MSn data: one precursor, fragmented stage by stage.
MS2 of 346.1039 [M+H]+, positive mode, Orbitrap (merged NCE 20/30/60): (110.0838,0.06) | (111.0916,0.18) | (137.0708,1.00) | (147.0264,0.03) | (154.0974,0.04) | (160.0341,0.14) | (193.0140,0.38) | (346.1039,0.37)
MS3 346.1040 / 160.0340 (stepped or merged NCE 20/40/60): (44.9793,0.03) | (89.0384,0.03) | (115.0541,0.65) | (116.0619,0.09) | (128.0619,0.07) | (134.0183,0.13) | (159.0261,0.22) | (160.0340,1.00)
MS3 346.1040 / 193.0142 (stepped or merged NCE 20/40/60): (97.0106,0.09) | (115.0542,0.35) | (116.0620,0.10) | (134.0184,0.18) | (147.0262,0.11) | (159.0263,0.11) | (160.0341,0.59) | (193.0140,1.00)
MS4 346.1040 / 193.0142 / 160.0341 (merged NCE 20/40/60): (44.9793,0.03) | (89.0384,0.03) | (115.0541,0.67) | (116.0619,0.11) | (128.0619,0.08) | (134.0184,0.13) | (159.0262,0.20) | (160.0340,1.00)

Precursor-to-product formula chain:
C17H20N3OS2+, minus C7H11N3O gives C10H9S2+, minus HS gives C10H8S+
formula: C17H19N3OS2
smiles: Cc1nn(C)c(C)c1C(=O)NCCc1ccc(-c2cccs2)s1
